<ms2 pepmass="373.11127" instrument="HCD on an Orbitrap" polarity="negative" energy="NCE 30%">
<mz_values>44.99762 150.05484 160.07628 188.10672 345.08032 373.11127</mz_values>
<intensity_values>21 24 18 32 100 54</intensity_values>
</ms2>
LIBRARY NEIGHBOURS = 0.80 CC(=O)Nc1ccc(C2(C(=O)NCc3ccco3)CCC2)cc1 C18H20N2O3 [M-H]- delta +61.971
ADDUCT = [M-H]-
FORMULA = C20H20ClFN2O2
FRAGMENTS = 345.08032 C18H15ClFN2O2-, 188.10672 C12H14NO-, 160.07628 C10H10NO-
GROUPS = amide; benzene ring; aryl fluoride; aryl chloride
NAME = N-[(3-CHLORO-4-FLUOROPHENYL)METHYL]-1-(4-ACETAMIDOPHENYL)CYCLOBUTANE-1-CARBOXAMIDE
SMILES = CC(=O)Nc1ccc(C2(C(=O)NCc3ccc(F)c(Cl)c3)CCC2)cc1
